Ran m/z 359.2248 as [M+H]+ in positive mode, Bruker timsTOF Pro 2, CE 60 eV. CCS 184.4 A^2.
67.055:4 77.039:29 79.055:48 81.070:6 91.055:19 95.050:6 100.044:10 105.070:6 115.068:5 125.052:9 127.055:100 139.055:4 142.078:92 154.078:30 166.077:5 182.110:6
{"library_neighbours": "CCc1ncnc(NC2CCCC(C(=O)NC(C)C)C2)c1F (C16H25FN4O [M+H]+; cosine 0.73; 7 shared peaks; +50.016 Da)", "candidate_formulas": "C22H31ClN2 (-0.1 ppm), C11H30N6O7 (-0.2 ppm), C20H27FN4O (+1.8 ppm), C15H33F2N2O3P (-6.0 ppm); 35 CHNOPSFCl formulas within 10 ppm", "formula": "C20H27FN4O", "name": "N-(6-{[(6-ethyl-5-fluoropyrimidin-4-yl)amino]methyl}spiro[3.3]heptan-2-yl)spiro[2.2]pentane-1-carboxamide", "smiles": "CCc1ncnc(NCC2CC3(C2)CC(NC(=O)C2CC24CC4)C3)c1F"}
